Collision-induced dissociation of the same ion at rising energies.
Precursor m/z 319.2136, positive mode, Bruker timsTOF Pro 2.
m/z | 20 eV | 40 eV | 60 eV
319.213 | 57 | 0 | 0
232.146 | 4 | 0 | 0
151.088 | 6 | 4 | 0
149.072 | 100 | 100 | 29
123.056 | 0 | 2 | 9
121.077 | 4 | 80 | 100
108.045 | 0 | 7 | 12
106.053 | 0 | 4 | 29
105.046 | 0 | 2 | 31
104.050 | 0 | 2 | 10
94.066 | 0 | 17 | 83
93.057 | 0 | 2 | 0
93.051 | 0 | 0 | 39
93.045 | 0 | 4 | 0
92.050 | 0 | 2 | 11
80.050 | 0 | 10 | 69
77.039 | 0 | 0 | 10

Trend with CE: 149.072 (C8H9N2O+) dominant early, 121.077 (C7H9N2+) dominant late.
ADDUCT: [M+H]+
FRAGMENTS: 149.072 C8H9N2O+, 121.077 C7H9N2+, 108.045 C6H6NO+, 106.053 C6H6N2+, 105.046 C6H5N2+, 104.050 C7H6N+, 94.066 C6H8N+, 92.050 C6H6N+
FORMULA: C17H26N4O2
SMILES: CC1C(N2CCOCC2)CCN1C(=O)c1cn(C)nc1C1CC1
